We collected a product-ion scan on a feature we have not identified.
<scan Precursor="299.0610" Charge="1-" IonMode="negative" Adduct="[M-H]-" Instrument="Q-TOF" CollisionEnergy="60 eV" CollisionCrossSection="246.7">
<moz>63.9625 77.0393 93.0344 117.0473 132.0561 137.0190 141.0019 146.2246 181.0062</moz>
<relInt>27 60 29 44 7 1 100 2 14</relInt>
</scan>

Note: [M-H]- assumed; M = 299.0610 + 1.0073 = 300.0683 Da.
Q: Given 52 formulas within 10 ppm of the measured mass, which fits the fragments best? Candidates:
C14H12N4O2S +0.6 ppm, 99%
C11H13FN4O3S -3.2 ppm, 99%
C12H17N2O3PS -4.9 ppm, 97%
C13H17ClN2O2S -5.5 ppm, 97%
Tied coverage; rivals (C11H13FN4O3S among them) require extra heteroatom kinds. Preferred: C14H12N4O2S, +0.6 ppm, RDBE 11.
The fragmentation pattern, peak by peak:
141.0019 C6H5O2S-, loss of C8H6N4
77.0393 C6H5-, loss of C8H6N4O2S
63.9625 O2S-, loss of C14H11N4
Assign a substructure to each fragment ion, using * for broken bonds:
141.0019 *S(=O)(=O)c1ccccc1
Identified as c1nc(NS(=O)(=O)c2ccccc2)nn1-c1ccccc1 (molecular formula C14H12N4O2S).
Be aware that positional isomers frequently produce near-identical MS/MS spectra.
